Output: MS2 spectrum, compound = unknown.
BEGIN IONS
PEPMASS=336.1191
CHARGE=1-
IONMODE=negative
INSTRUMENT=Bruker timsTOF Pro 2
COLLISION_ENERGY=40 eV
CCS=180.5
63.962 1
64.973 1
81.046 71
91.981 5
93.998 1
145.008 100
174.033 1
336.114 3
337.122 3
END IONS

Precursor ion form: [M-H]-
State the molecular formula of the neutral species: C16H20FN3O2S
Proposed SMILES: S(=O)(=O)(NCC1(c2ccc(F)cc2)CCCC1)c1cnn(C)c1
Title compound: N-{[1-(4-fluorophenyl)cyclopentyl]methyl}-1-methyl-1H-pyrazole-4-sulfonamide
